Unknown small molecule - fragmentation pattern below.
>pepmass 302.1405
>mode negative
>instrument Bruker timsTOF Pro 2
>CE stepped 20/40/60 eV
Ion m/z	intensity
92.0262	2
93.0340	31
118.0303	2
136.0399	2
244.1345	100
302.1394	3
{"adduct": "[M-H-H2O]-", "formula": "C15H20FN5O2", "smiles": "C1(C(=O)NC)CC(=O)N(C2CN(c3ncnc(CC)c3F)C2)C1"}
